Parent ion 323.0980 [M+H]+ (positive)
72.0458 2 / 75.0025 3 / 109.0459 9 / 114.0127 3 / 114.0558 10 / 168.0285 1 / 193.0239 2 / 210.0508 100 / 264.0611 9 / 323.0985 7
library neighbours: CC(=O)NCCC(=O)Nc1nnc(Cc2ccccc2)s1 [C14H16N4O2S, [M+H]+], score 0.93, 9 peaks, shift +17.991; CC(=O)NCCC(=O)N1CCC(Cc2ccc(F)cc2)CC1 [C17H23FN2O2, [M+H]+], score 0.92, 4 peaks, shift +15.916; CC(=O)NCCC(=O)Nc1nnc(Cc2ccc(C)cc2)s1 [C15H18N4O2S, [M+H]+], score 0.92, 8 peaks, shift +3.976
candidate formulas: C9H18F3N2O5P (+0.6 ppm), C14H15FN4O2S (+2.3 ppm), C12H17F2N2O4P (+4.1 ppm), C11H21F3O3S2 (+7.1 ppm), C15H16FN2O3P (+7.7 ppm); 73 CHNOPSFCl formulas within 10 ppm
formula: C14H15FN4O2S
precursor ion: C14H16FN4O2S+
smiles: CC(=O)NCCC(=O)Nc1nnc(Cc2ccccc2F)s1
instrument: Bruker timsTOF Pro 2
collision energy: 20/40/60 eV combined
ccs: 173.3
